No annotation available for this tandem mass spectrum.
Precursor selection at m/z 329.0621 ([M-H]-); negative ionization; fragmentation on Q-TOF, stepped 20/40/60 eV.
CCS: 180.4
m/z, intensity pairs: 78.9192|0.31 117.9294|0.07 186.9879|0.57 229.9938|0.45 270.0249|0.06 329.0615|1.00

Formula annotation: C12H19BrN4O2
Q: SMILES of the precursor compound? CC(C)c1n[nH]c(C(=O)NC(C)(C)CC(N)=O)c1Br
